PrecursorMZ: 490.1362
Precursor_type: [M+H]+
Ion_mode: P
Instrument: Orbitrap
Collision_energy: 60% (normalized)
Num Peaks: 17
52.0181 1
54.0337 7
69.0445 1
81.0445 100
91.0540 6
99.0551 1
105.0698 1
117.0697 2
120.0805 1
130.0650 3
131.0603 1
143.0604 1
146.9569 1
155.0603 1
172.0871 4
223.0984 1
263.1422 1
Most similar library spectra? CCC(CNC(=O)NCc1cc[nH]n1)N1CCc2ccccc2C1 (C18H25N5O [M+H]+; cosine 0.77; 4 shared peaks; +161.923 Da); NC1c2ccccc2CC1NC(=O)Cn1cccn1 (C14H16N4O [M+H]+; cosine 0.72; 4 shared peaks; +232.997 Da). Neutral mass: 489.1293. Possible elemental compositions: C25H23N5O2S2 (-0.8 ppm), C27H21ClF5N (+1.3 ppm), C18H25F5N3O3PS (+3.0 ppm), C18H27ClF3N3O5S (-4.7 ppm), C19H25FN3O9P (-4.7 ppm); 187 CHNOPSFCl formulas within 5 ppm. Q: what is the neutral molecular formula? C25H23N5O2S2. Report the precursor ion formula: C25H24N5O2S2+. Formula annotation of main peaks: 172.0871 C10H10N3+; 130.0650 C9H8N+; 91.0540 C7H7+; 81.0445 C4H5N2+. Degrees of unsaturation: 17. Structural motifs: aniline nitrogen; nitrile; sulfonamide; benzene ring; thiophene; imidazole. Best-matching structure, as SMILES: N#Cc1ccc2c(c1)CN(S(=O)(=O)c1cccs1)C(Cc1ccccc1)CN2Cc1cnc[nH]1.
